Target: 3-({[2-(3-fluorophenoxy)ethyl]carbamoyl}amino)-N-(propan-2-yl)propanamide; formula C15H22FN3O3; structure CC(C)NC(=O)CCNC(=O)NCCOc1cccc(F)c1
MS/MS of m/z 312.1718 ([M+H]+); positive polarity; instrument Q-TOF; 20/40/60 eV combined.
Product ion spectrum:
131.119: 100% = C6H15N2O+
157.098: 80% = C7H13N2O2+
156.083: 44% = C8H11FNO+
253.099: 23% = C12H14FN2O3+
114.093: 23% = C6H12NO+
115.051: 14% = C4H7N2O2+
113.108: 5% = C6H13N2+
98.025: 5%
312.173: 4% = C15H23FN3O3+
72.046: 2% = C3H6NO+
102.092: 2% = C5H12NO+
141.066: 2% = C6H9N2O2+
CCS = 176.1
